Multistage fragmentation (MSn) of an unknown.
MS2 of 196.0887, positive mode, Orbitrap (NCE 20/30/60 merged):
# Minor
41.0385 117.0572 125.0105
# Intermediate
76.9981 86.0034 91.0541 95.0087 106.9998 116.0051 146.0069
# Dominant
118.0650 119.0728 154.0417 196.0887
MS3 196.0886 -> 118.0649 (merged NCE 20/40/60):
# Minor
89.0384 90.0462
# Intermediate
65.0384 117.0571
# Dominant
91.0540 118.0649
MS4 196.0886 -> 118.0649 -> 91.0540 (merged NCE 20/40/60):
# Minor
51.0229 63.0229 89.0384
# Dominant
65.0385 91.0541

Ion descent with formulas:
C11H15ClN+ -(C3H7Cl)-> C8H8N+ -(CHN)-> C7H7+
{"adduct": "[M+H-H2O]+", "formula": "C11H16ClNO", "class": "Benzenoids > Benzene and substituted derivatives > Halobenzenes", "smiles": "CC(C)NCC(O)c1ccccc1Cl", "name": "Clorprenaline"}
